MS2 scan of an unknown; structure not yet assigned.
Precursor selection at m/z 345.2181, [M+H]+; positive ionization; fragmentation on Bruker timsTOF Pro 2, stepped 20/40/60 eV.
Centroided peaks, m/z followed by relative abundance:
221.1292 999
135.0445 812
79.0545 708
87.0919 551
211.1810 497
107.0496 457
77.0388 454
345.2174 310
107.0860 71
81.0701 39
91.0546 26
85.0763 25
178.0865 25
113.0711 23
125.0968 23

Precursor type [M+H]+; M(neutral) = 345.2181 - 1.0073 = 344.2108 Da.
26 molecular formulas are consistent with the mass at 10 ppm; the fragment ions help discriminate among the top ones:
C13H28N8OS +0.4 ppm, 100%
C20H28N2O3 +2.4 ppm, 100%
C15H29ClN6O +4.9 ppm, 100%
Result: C20H28N2O3 (+2.4 ppm, RDBE 8). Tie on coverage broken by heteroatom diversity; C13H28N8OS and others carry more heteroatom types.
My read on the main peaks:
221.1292 C12H17N2O2+, loss of C8H12O
211.1810 C12H23N2O+, loss of C8H6O2
135.0445 C8H7O2+, loss of C12H22N2O
107.0496 C7H7O+, loss of C13H22N2O2
87.0919 C4H11N2+, loss of C16H18O3
79.0545 C6H7+, loss of C14H22N2O3
77.0388 C6H5+, loss of C14H24N2O3
Substructures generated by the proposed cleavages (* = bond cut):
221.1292 *N1CCN(C(=O)C2CC2c2ccco2)CC1
211.1810 *N1CCN(C(=O)CCC2CCCC2)CC1
135.0445 *C(=O)C1CC1c1ccco1
107.0496 *C1CC1c1ccco1
Answer: 3-cyclopentyl-1-{4-[2-(furan-2-yl)cyclopropanecarbonyl]piperazin-1-yl}propan-1-one; C20H28N2O3; O=C(CCC1CCCC1)N1CCN(C(=O)C2CC2c2ccco2)CC1
